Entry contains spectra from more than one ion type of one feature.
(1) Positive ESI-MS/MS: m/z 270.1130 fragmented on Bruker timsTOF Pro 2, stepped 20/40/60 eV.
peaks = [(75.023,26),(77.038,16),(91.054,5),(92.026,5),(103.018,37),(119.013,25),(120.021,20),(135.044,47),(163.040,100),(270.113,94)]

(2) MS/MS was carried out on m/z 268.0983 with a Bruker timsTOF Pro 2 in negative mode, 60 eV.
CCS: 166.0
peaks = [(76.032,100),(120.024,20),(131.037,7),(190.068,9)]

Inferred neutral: 269.1057 from 270.1130 as [M+H]+, 269.1056 from 268.0983 as [M-H]-
formula	C16H15NO3
fragments	from the [M-H]- precursor, 190.068 C14H8N-; 131.037 C8H5NO-; 120.024 C7H4O2-; 76.032 C6H4-
smiles	COC(=O)c1ccc(C(=O)Nc2ccccc2C)cc1
name	methyl 4-[(2-methylphenyl)carbamoyl]benzoate
